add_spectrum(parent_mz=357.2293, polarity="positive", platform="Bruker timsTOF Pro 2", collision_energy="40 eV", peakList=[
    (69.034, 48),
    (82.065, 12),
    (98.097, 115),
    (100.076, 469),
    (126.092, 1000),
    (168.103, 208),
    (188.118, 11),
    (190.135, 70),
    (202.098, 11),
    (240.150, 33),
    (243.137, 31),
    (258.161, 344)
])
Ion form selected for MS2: [M+H]+
Molecular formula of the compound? C20H28N4O2
Proposed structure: O=C1CCCCN1C(C)CC(=O)Nc1ccc2[nH]c(C(C)(C)C)nc2c1
